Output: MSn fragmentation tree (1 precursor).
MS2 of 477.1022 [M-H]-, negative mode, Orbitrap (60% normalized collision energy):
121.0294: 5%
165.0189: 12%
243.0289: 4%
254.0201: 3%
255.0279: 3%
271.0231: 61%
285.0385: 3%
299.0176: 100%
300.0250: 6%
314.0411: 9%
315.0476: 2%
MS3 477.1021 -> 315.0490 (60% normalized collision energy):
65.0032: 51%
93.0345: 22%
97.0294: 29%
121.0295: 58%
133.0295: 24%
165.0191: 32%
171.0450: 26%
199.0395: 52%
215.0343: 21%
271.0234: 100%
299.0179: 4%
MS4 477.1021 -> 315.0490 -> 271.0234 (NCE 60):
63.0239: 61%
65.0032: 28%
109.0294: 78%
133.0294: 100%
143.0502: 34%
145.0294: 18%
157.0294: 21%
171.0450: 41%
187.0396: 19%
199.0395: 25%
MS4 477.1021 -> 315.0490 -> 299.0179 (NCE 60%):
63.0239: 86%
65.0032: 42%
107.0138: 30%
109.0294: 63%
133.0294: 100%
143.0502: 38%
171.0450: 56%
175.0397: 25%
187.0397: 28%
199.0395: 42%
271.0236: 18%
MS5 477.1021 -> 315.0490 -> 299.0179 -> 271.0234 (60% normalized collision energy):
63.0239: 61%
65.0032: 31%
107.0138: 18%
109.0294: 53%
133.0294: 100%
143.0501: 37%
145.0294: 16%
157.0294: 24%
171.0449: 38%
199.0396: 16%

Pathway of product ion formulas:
C22H21O12- -(C6H10O5)-> C16H11O7- -(C2H4O)-> C14H7O6-
C22H21O12- -(C6H10O5)-> C16H11O7- -(CH4)-> C15H7O7- -(CO)-> C14H7O6-
{"formula": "C22H22O12", "class": "Phenylpropanoids and polyketides > Flavonoids > Flavonoid glycosides", "smiles": "COc1cc(O)c2c(=O)c(OC3OC(CO)C(O)C(O)C3O)c(-c3ccc(O)c(O)c3)oc2c1", "name": "Rhamnetin 3-O-"}
